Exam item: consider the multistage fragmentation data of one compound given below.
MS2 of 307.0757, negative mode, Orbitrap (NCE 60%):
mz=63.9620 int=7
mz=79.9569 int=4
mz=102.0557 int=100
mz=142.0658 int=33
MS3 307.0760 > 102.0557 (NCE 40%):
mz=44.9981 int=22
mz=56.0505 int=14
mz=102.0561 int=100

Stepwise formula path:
C14H15N2O4S- -(C10H7NO2S)-> C4H8NO2-
ADDUCT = [M-H]-
FORMULA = C14H16N2O4S
SMILES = CC(C(=O)O)N(C)S(=O)(=O)Cc1cccc2cccnc12
